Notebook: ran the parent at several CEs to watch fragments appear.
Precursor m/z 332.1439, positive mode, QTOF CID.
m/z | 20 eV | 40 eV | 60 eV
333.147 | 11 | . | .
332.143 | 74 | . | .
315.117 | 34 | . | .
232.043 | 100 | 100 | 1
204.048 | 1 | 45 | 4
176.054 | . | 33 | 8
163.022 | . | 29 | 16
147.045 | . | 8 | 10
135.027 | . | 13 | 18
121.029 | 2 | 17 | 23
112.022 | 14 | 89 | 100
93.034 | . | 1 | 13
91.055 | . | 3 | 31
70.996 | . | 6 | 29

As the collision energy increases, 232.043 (C12H10NO2S+) gives way to 112.022 (C5H6NS+) as the dominant ion.
Question: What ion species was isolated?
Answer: [M+H]+
Question: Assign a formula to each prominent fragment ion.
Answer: 315.117 C17H19N2O2S+, 232.043 C12H10NO2S+, 204.048 C11H10NOS+, 176.054 C10H10NS+, 147.045 C9H7O2+, 121.029 C7H5O2+, 112.022 C5H6NS+, 93.034 C6H5O+
Question: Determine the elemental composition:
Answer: C17H21N3O2S
Question: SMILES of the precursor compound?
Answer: Cc1nc(COc2cccc(C(=O)N3CCCC(N)C3)c2)cs1
